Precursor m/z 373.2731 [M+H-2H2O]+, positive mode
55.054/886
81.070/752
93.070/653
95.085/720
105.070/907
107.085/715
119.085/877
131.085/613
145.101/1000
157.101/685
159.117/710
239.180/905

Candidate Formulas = C22H42F2O2S (-1.0 ppm), C24H40O5 (-1.5 ppm), C20H36F4N4 (-1.6 ppm), C17H40N6O3S (-3.2 ppm); 15 CHNOPSFCl formulas within 5 ppm
Formula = C24H40O5
Fragments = 239.180 C18H23+; 145.101 C11H13+; 119.085 C9H11+; 105.070 C8H9+; 55.054 C4H7+
Class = Steroids and steroid derivatives / Bile acids, alcohols and derivatives
Np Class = Terpenoids / Steroids
Groups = carboxylic acid, alcohol, steroid-type tetracycle
Smiles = CC(CCC(=O)O)C1CCC2C3C(O)CC4CC(O)CCC4(C)C3CC(O)C12C
Reported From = Homo sapiens, Caenorhabditis elegans
Instrument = Orbitrap ID-X
Collision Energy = 60% (normalized)
